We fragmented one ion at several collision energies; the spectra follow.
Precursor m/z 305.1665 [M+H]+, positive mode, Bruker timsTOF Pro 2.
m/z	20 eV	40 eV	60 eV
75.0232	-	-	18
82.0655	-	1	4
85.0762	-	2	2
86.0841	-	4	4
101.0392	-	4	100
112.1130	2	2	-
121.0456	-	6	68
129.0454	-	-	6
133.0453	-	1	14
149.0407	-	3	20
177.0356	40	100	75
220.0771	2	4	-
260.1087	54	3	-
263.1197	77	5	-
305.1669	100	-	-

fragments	263.1197 C14H16FN2O2+; 260.1087 C15H15FNO2+; 177.0356 C10H6FO2+; 149.0407 C9H6FO+; 133.0453 C9H6F+; 121.0456 C8H6F+
formula	C17H21FN2O2
smiles	Cc1c(C(=O)N2CC(C)C(N(C)C)C2)oc2c(F)cccc12
name	1-(7-fluoro-3-methyl-1-benzofuran-2-carbonyl)-N,N,4-trimethylpyrrolidin-3-amine
